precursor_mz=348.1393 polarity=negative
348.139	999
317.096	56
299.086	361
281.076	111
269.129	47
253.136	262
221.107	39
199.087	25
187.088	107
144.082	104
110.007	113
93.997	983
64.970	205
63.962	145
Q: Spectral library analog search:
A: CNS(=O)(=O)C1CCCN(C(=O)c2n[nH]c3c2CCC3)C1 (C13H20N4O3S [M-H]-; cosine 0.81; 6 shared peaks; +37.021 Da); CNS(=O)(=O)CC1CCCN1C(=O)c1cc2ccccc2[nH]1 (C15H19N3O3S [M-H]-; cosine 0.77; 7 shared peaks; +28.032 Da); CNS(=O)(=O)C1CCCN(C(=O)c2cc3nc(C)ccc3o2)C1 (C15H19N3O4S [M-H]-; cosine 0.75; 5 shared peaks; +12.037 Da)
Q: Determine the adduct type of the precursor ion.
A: [M-H]-
Q: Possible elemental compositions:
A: C25H19NO (-0.3 ppm), C17H23N3O3S (+1.6 ppm), C10H26ClFN5O3P (+5.7 ppm), C22H23NOS (-9.9 ppm); 62 CHNOPSFCl formulas within 10 ppm
Q: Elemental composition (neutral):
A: C17H23N3O3S
Q: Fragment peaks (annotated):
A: 317.096 C16H17N2O3S-; 299.086 C16H15N2O2S-; 253.136 C16H17N2O-; 187.088 C11H11N2O-; 144.082 C10H10N-; 93.997 CH4NO2S-; 64.970 HO2S-; 63.962 O2S-
Q: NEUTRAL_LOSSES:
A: CH5N (methylamine) to 317.096
Q: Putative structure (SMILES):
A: CNS(=O)(=O)C1CCN(C(=O)c2cc3c(C)cc(C)cc3[nH]2)CC1
Q: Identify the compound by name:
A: 1-(4,6-dimethyl-1H-indole-2-carbonyl)-N-methylpiperidine-4-sulfonamide
Q: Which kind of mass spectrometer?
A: Bruker timsTOF Pro 2
Q: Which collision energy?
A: stepped 20/40/60 eV
Q: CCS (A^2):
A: 184.4
